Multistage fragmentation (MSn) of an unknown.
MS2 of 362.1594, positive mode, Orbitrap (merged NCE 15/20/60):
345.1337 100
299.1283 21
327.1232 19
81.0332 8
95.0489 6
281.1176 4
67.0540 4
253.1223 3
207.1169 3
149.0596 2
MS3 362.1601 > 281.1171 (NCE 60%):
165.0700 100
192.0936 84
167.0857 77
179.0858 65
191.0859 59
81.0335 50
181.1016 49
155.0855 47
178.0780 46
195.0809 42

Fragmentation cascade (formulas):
C19H24NO6+ -(CH7NO3)-> C18H17O3+
- What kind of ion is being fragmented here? [M+NH4]+
- So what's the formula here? C19H20O6
- Chemical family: Organoheterocyclic compounds > Lactones > Gamma butyrolactones
- Metabolite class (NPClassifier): Terpenoids > Diterpenoids > Colensane and Clerodane diterpenoids
- What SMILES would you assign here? C12(CC(c3ccoc3)OC1=O)C1CCCC3=C1C(OC3=O)C(O)C2C
- Best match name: Teucrin A
